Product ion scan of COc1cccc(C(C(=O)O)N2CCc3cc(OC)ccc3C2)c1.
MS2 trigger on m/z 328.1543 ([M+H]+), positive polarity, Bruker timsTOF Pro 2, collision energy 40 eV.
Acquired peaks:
77.0395 | 6; 91.0547 | 5; 94.0421 | 13; 109.0654 | 100; 121.0650 | 8; 132.0813 | 5; 135.0809 | 27; 137.0603 | 24; 148.0763 | 44; 149.0605 | 5;
149.0966 | 6; 150.0925 | 5; 162.0916 | 26; 164.1076 | 27; 165.0551 | 65
